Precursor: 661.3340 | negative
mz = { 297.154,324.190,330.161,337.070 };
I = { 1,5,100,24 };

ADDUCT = [2M-H]-
FORMULA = C18H22FN3O2
INSTRUMENT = Bruker timsTOF Pro 2
COLLISION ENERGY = 40 eV
CCS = 254.9
